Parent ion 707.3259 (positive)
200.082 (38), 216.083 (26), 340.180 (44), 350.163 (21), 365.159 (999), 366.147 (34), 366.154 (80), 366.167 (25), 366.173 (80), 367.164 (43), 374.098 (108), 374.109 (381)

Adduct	[2M+Na]+
Formula	C18H22N4O3
Precursor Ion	C36H44N8NaO6+
Smiles	COC1CC(C(N)=O)N(C(=O)c2cnn(Cc3ccccc3)c2C)C1
Instrument	Bruker timsTOF Pro 2
Collision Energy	20/40/60 eV combined
Ccs	257.7
